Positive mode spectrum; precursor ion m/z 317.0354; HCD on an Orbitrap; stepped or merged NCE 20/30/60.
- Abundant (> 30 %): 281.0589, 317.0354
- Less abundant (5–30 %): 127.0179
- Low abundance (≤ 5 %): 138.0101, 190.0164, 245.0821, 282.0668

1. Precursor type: [M+H]+
2. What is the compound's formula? C15H10Cl2N4
3. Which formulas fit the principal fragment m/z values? 281.0589 C15H10ClN4+, 245.0821 C15H9N4+, 127.0179 C6H6ClN+
4. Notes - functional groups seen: aniline nitrogen, benzene ring, pyridine, pyrimidine, aryl chloride
5. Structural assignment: Clc1cccc(Nc2nccc(-c3ccnc(Cl)c3)n2)c1
6. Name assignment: N-(3-chlorophenyl)-4-(2-chloropyridin-4-yl)pyrimidin-2-amine
